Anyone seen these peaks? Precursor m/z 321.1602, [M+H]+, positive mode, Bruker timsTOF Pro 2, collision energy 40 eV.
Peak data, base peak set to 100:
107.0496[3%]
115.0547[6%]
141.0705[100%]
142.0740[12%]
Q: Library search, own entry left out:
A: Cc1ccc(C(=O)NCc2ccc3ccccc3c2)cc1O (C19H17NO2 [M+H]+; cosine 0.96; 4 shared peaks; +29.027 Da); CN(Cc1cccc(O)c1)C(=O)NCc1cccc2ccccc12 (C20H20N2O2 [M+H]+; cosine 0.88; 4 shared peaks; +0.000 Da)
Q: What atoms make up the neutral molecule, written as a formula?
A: C20H20N2O2
Q: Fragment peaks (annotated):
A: 141.0705 C11H9+, 107.0496 C7H7O+
Q: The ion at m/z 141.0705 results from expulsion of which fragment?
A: C9H12N2O2
Q: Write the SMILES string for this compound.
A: CN(Cc1ccc2ccccc2c1)C(=O)NCc1cccc(O)c1
